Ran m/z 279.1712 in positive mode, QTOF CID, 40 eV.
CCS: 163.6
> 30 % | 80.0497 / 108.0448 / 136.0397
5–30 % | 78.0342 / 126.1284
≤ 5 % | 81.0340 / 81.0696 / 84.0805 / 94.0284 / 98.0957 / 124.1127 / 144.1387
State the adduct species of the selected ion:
[M+H]+
Chemical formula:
C15H22N2O3
2D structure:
CCC1(CO)CCCN(C(=O)c2ncoc2C2CC2)C1
